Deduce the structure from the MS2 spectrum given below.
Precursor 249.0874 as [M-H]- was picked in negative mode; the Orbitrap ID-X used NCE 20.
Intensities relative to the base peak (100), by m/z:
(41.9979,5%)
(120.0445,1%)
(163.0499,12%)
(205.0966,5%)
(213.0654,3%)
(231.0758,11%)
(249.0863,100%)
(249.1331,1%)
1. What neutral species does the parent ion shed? H2O (water) to 231.0758; CO2 (carbon dioxide) to 205.0966
2. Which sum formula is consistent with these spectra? C12H14N2O4
3. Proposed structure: NC(=O)c1cccc(C(=O)NCCCC(=O)O)c1
